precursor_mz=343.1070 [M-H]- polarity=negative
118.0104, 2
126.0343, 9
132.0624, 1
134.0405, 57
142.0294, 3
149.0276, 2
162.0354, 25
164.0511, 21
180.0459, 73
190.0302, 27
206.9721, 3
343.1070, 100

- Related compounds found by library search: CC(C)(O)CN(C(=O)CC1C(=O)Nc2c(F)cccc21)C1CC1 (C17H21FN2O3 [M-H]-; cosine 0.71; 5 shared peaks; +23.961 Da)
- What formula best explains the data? C16H16F4N2O2
- Looking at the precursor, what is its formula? C16H15F4N2O2-
- Groups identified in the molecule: amide; lactam; benzene ring; piperidine; trifluoromethyl; aryl fluoride
- Output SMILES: O=C1Nc2ccc(F)cc2C1CC(=O)N1CCCC(C(F)(F)F)C1
- Which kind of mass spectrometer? Orbitrap ID-X
- Collision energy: merged NCE 20/45/60
